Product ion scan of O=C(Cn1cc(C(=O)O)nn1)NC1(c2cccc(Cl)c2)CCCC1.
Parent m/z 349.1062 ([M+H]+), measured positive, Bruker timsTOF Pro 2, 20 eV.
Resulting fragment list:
large, above 30% of base peak: 97.0399 153.0413 179.0629 331.0957 349.1058 | medium, 5-30%: 125.0353
Ion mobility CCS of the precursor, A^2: 183.0
